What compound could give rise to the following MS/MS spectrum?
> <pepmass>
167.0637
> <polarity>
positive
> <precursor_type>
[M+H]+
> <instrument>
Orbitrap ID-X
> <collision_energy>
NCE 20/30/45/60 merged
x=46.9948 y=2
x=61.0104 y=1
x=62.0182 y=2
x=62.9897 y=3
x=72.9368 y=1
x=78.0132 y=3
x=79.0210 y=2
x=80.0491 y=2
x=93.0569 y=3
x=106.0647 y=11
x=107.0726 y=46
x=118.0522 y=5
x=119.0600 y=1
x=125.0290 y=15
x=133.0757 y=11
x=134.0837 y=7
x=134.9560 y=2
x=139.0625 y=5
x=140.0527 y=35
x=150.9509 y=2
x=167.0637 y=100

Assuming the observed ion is [M+H]+, M is 167.0637 - 1.0073 = 166.0564 Da.
At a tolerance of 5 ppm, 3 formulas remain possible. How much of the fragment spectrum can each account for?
C8H10N2S -0.3 ppm, 88%
C7H12ClFO +2.1 ppm, 0%
C6H12FO2P +3.2 ppm, 0%
m/z 107.0726: C7H9N+ (C8H10N2S); unassigned (C7H12ClFO).
Looks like C8H10N2S is the answer: fragments fit, -0.3 ppm, RDBE 5.
Key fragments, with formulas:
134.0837 C8H10N2+, loss of HS
133.0757 C8H9N2+, loss of hydrogen sulfide (H2S)
118.0522 C7H6N2+, loss of CH5S
107.0726 C7H9N+, loss of CH2NS
106.0647 C7H8N+, loss of CH3NS
Thus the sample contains ethionamide (C8H10N2S), drawn as CCc1cc(C(=N)S)ccn1.
Based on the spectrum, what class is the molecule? Organoheterocyclic compounds > Pyridines and derivatives
